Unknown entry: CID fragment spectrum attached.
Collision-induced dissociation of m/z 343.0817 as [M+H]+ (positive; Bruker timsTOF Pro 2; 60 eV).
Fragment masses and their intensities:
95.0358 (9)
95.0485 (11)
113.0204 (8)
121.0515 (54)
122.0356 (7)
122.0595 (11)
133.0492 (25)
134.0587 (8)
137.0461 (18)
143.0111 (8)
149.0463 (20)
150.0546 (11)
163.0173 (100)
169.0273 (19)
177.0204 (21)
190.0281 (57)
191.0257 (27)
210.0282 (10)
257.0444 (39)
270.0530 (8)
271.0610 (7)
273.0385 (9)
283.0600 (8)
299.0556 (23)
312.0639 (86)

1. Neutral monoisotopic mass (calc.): 342.0740
2. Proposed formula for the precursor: C14H11F4N4O2+
3. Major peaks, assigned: 312.0639 C13H8F4N4O+; 299.0556 C12H7F4N4O+; 149.0463 C6H5N4O+; 137.0461 C5H5N4O+; 133.0492 C6H5N4+
4. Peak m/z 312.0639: C13H8F4N4O+
5. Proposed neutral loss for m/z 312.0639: CH3O
6. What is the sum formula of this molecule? C14H10F4N4O2
7. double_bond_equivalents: 10
8. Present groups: methoxy; benzene ring; pyrimidine; trifluoromethyl; aryl fluoride
9. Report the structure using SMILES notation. COCc1cc(Oc2ccc(F)c(C(F)(F)F)c2)n2ncnc2n1
